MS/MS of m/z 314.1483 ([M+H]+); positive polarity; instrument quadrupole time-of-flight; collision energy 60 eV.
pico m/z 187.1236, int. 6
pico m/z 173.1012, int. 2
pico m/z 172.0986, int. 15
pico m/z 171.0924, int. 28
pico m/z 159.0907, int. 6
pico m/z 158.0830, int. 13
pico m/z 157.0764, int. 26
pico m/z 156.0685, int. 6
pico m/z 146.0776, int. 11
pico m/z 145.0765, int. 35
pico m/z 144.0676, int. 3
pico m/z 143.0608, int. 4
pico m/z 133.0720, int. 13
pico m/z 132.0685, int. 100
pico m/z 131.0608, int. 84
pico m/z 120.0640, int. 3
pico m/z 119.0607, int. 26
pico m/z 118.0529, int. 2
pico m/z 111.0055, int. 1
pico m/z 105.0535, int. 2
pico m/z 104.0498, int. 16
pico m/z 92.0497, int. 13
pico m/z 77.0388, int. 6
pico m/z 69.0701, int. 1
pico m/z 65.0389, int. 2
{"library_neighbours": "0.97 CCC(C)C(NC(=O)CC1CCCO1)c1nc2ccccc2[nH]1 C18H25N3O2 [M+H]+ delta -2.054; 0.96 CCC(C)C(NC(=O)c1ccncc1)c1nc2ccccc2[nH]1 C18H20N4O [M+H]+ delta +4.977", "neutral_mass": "313.1402", "candidate_formulas": "C12H19F4N3O2 (-1.0 ppm), C15H18F3N3O (+2.6 ppm), C13H15N9O (+3.4 ppm), C14H20FN3O4 (-8.8 ppm), C15H24ClN3S (+9.8 ppm); 34 CHNOPSFCl formulas within 10 ppm", "formula": "C15H18F3N3O", "precursor_ion": "C15H19F3N3O+", "fragments": "172.0986 C11H12N2+; 157.0764 C10H9N2+; 132.0685 C8H8N2+; 131.0608 C8H7N2+; 119.0607 C7H7N2+", "smiles": "CCC(C)C(NC(=O)CC(F)(F)F)c1nc2ccccc2[nH]1"}
